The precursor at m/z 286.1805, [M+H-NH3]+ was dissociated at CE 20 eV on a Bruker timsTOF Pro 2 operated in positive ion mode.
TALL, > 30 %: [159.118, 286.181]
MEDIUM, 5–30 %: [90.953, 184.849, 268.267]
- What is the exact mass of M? 302.1994
- Deduce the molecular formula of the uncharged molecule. C18H26N2O2
- Annotate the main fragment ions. 159.118 C12H15+
- How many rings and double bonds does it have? 7
- Annotated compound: 2,2-dimethyl-3-{[1-(3-methylphenyl)cyclopentyl]formamido}propanamide
- Deduced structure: Cc1cccc(C2(C(=O)NCC(C)(C)C(N)=O)CCCC2)c1
